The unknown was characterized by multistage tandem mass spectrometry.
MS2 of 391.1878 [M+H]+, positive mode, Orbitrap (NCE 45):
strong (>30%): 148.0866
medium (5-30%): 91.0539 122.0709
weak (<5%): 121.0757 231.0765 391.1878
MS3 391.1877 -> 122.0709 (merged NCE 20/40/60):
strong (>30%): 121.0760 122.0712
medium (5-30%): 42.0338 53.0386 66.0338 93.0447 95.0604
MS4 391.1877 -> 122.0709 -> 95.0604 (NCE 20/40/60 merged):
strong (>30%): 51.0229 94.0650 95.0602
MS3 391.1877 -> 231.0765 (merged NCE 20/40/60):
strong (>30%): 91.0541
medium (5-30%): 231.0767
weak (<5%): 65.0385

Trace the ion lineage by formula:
C21H23N6O2+ -(C15H15N3O2)-> C6H8N3+ -(CHN)-> C5H7N2+
Molecular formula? C21H22N6O2. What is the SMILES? n1c(C(=O)N(C)C2CN(c3ccc(C)nn3)C2)ccc(=O)n1Cc1ccccc1. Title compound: 1-benzyl-N-methyl-N-[1-(6-methylpyridazin-3-yl)azetidin-3-yl]-6-oxo-1,6-dihydropyridazine-3-carboxamide.
